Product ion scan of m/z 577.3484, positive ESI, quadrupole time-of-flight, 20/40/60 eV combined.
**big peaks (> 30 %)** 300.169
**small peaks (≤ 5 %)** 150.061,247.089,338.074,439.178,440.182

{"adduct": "[2M+Na]+", "formula": "C15H23N3O2", "fragments": "300.169 C15H23N3NaO2+"}
